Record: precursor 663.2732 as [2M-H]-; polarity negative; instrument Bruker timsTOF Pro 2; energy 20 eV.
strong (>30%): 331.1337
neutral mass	332.1406
formula	C14H24N2O5S
precursor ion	C28H47N4O10S2-
